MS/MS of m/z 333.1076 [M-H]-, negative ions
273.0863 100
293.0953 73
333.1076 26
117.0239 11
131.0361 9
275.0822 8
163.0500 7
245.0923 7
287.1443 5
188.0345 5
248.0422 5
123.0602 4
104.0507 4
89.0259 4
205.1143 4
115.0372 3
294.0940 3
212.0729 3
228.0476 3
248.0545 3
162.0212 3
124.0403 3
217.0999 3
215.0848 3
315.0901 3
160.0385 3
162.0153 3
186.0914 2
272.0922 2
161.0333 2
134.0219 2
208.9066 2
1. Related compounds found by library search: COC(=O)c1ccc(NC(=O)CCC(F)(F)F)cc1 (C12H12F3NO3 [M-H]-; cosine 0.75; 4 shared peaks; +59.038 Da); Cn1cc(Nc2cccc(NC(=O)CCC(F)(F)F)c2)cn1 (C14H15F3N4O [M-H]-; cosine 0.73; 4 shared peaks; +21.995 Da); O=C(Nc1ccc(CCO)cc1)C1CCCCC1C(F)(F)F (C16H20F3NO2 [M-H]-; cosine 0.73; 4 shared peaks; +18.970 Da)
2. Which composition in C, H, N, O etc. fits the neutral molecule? C14H17F3N2O4
3. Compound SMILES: CCc1occ(C(F)(F)F)c1C(=O)N1CC(O)C(CC(N)=O)C1
4. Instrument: Bruker timsTOF Pro 2
5. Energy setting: 20/40/60 eV combined
6. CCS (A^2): 175.1
